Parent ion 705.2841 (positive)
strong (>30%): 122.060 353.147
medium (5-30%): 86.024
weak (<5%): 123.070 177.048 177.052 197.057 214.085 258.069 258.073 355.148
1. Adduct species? [2M+H]+
2. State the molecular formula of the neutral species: C18H19F3N2O2
3. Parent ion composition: C36H39F6N4O4+
4. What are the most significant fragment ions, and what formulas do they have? 353.147 C18H20F3N2O2+, 258.073 C15H10F2NO+, 197.057 C11H8F3+, 122.060 C7H8NO+, 86.024 C3H4NO2+
5. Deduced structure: Cc1ccc(C(=O)N2CC(O)CC2c2cccc(C(F)(F)F)c2)n1C
6. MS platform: Bruker timsTOF Pro 2
7. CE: 40 eV
8. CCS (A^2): 248.6
